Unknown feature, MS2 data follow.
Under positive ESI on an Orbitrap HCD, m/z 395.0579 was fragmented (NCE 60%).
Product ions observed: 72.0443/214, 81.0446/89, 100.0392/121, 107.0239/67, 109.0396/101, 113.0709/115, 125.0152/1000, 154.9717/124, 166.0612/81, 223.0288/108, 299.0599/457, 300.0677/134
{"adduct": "[M+H]+", "neutral_mass": "394.0503", "precursor_ion": "C16H16ClN4O4S+", "fragments": "299.0599 C14H11N4O2S+; 125.0152 C7H6Cl+", "diagnostic_ions": "125.0152 = chlorobenzyl", "formula": "C16H15ClN4O4S", "rdbe": "11", "groups": "ester, methoxy, benzene ring, imidazole, pyrimidine, aryl chloride", "smiles": "COC(=O)Cn1c(Sc2cccc(Cl)c2)nc2c(=O)n(C)c(=O)n(C)c21"}
